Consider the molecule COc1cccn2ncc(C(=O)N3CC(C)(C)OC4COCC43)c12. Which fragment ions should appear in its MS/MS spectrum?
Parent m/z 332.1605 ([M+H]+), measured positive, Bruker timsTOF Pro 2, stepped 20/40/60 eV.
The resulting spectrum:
mz 132.032 abund 77 C7H4N2O+
mz 160.027 abund 221 C8H4N2O2+
mz 161.035 abund 164 C8H5N2O2+
mz 175.051 abund 569 C9H7N2O2+
mz 286.120 abund 85 C15H16N3O3+
mz 332.162 abund 1000 C17H22N3O4+
